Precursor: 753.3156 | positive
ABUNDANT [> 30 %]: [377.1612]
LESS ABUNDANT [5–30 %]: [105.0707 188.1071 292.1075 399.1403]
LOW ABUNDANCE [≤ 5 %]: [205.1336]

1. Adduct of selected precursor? [2M+H]+
2. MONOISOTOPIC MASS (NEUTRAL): 376.1535
3. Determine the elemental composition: C21H20N4O3
4. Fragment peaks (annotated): 377.1612 C21H21N4O3+; 292.1075 C17H14N3O2+; 188.1071 C12H14NO+; 105.0707 C8H9+
5. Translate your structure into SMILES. O=C(NCc1cccc(CN2CCCC2=O)c1)c1n[nH]c2ccccc2c1=O
6. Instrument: Bruker timsTOF Pro 2
7. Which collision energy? 20/40/60 eV combined
8. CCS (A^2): 264.2
